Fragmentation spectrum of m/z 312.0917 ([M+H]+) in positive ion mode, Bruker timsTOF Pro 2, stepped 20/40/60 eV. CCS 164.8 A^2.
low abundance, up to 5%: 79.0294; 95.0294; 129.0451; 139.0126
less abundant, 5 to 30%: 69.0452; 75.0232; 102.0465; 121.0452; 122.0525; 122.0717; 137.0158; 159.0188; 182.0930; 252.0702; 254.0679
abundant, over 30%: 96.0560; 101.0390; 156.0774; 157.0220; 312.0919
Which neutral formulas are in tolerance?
C6H17Cl2F2N7O (+1.5 ppm), C14H15ClFN3O2 (+2.4 ppm), C9H15ClF5N3O (+6.6 ppm); 52 CHNOPSFCl formulas within 10 ppm
Determine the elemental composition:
C14H15ClFN3O2
Elucidated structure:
COC(=O)Cn1ccc(NC(C)c2cccc(Cl)c2F)n1
